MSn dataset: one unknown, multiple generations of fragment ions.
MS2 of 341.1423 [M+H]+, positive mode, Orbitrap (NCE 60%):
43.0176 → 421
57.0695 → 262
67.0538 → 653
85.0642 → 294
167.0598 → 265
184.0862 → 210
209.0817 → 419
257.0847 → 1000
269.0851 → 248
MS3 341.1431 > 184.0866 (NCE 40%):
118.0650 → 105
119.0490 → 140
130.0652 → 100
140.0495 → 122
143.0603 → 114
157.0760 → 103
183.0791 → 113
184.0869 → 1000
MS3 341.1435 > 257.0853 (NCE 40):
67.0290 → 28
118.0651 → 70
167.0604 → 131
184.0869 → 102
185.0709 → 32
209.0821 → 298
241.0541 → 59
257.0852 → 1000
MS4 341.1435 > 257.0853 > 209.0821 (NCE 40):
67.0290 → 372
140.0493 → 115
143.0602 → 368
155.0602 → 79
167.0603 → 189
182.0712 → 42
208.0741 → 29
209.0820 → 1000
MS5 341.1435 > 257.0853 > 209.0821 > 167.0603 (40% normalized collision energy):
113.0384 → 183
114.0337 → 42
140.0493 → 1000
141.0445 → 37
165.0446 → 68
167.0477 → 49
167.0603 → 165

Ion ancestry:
C18H21N4OS+ -(C5H8O)-> C13H13N4S+ -(CH4S)-> C12H9N4+ -(CH2N2)-> C11H7N2+
Determine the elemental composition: C18H20N4OS. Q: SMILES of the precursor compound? CSc1nc(NCC2CCCO2)c(C#N)c(-c2ccc(C)cc2)n1.
